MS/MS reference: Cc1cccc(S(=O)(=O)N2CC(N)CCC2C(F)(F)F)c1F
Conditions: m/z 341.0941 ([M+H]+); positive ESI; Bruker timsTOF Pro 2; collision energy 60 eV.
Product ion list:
83.0291 ... 39; 89.0386 ... 4 "C7H5+"; 109.0451 ... 100 "C7H6F+"; 125.0402 ... 6
